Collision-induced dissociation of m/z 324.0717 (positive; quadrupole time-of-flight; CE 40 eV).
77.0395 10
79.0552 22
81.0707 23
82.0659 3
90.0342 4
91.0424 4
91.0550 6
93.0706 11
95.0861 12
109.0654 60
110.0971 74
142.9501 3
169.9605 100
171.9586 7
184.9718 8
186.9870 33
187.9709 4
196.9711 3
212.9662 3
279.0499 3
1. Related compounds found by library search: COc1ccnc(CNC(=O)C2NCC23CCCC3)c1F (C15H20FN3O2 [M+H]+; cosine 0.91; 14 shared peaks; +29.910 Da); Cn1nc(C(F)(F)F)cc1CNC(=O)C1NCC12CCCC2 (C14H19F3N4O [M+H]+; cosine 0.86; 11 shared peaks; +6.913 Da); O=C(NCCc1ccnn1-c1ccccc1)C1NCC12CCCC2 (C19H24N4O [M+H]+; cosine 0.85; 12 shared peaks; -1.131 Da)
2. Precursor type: [M+H]+
3. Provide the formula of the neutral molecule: C14H18BrN3O
4. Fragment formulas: 186.9870 C6H8BrN2+, 169.9605 C6H5BrN+, 110.0971 C7H12N+, 109.0654 C7H9O+, 81.0707 C6H9+
5. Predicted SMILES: O=C(NCc1ccc(Br)cn1)C1NCC12CCCC2
